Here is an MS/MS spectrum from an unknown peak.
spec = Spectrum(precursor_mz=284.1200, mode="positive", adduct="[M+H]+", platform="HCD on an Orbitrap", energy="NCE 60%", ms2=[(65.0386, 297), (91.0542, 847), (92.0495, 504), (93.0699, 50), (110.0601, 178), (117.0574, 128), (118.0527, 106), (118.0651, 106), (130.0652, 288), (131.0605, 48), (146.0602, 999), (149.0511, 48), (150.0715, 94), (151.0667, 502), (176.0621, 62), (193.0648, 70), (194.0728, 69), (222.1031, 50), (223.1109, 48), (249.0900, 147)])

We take [M+H]+, so the intact neutral weighs 284.1200 - 1.0073 = 283.1127 Da.
Candidates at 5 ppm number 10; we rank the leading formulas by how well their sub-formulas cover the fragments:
C16H14FN3O +2.2 ppm, 100%
C13H15F2N3O2 -1.8 ppm, 95%
C14H19FNO2P -3.6 ppm, 78%
Given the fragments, C16H14FN3O is the most plausible formula (+2.2 ppm; RDBE 11).
Can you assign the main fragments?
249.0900 C15H11N3O+, loss of CH4F
194.0728 C9H9FN3O+, loss of C7H6
176.0621 C9H7FN3+, loss of C7H8O
151.0667 C8H8FN2+, loss of C8H7NO
91.0542 C7H7+, loss of C9H8FN3O
Bond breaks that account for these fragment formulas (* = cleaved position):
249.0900 *c1nc2ccc(N)cc2c(=O)n1-c1ccccc1C
194.0728 *n1c(CF)nc2ccc(N)cc2c1=O
91.0542 *c1ccccc1C
The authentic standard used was afloqualone, C16H14FN3O, SMILES Cc1ccccc1-n1c(CF)nc2ccc(N)cc2c1=O.
Ontology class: Organoheterocyclic compounds > Diazanaphthalenes > Benzodiazines
